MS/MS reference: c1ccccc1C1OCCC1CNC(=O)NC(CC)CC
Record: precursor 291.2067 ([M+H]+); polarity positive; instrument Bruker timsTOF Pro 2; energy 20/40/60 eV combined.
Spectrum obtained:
Dominant: 143.118 [C7H15N2O+],143.086 [C11H11+],128.063 [C10H8+] | Intermediate: 161.097 [C11H13O+],131.118 [C6H15N2O+],127.055 [C10H7+],115.055 [C9H7+],86.097 [C5H12N+]
CCS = 172.8
